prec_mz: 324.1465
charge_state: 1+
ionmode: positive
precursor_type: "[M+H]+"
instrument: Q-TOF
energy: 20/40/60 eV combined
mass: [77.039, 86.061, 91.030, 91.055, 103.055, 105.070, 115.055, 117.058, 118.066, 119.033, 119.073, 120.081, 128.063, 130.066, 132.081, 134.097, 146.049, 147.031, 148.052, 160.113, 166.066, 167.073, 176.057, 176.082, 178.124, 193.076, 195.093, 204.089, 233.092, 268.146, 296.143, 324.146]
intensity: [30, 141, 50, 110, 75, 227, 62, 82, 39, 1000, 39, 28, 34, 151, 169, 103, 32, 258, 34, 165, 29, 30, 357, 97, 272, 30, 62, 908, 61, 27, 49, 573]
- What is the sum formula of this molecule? C17H17N5O2
- Substructures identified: amide, benzene ring, pyridine
- Which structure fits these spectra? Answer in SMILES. O=C(c1ccc2[nH]nnc2n1)N1CCCOC(c2ccccc2)C1
